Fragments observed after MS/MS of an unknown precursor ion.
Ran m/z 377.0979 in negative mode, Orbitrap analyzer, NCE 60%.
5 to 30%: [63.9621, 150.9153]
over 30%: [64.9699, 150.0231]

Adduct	[M-H]-
Neutral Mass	378.1050
Precursor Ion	C18H18FN2O4S-
Fragments	150.0231 C4H8NO3S-; 64.9699 HO2S-; 63.9621 O2S-
Formula	C18H19FN2O4S
Rdbe	10
Groups	amide; sulfonamide; benzene ring; aryl fluoride
Smiles	O1CCC(NS(=O)(=O)c2cccc(C(=O)Nc3ccc(F)c(C)c3)c2)C1
